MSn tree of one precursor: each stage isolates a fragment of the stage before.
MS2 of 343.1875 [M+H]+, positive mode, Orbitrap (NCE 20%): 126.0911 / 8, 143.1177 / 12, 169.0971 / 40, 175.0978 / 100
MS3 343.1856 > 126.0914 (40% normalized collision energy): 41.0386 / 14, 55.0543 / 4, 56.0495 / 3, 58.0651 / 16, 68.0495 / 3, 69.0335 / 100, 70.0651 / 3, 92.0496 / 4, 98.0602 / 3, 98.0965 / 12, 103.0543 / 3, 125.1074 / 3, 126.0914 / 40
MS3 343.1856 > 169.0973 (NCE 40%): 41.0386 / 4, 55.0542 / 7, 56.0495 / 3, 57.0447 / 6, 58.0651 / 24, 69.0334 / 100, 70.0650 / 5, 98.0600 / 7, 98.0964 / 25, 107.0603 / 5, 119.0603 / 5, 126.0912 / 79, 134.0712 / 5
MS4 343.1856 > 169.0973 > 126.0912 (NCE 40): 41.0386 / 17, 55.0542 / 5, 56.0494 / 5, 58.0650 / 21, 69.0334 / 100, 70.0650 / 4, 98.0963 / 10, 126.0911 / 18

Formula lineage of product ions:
C17H23N6O2+ -(C10H11N5O)-> C7H12NO+
C17H23N6O2+ -(C9H10N4)-> C8H13N2O2+ -(CHNO)-> C7H12NO+
FORMULA: C17H22N6O2
SMILES: Cc1nc(-c2cccc(NC(=O)NC(C)CN3CCCC3=O)c2)n[nH]1
